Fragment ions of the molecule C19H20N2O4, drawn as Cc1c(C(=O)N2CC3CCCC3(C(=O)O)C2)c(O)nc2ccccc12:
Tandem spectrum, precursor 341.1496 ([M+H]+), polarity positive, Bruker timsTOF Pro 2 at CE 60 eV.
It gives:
strong (>30%): 130.0657 [C9H8N+] 186.0561 [C11H8NO2+]
medium (5-30%): 103.0549 [C8H7+] 115.0550
weak (<5%): 77.0389 [C6H5+] 128.0503 [C9H6N+] 158.0612 [C10H8NO+]
